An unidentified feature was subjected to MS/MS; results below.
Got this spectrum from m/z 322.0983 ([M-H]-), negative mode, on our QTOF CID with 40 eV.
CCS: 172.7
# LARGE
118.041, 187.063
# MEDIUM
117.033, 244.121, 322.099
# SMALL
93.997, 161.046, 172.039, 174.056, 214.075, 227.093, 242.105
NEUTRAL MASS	323.1052
PRECURSOR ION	C13H16N5O3S-
FRAGMENTS	244.121 C12H14N5O-, 187.063 C9H7N4O-, 118.041 C6H4N3-
FORMULA	C13H17N5O3S
RDBE	8
GROUPS	amide, sulfonamide, pyridine, piperidine, imidazole
NAME	N-(1-methanesulfonylpiperidin-3-yl)-3H-imidazo[4,5-b]pyridine-5-carboxamide
SMILES	CS(=O)(=O)N1CCCC(NC(=O)c2ccc3nc[nH]c3n2)C1
